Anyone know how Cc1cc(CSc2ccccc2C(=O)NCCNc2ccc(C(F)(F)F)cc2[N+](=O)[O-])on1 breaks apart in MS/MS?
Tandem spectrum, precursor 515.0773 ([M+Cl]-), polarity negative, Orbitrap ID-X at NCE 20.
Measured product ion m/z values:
strong (>30%): 201.028 382.046 479.099
medium (5-30%): 189.028 212.043 213.027 248.064 348.041
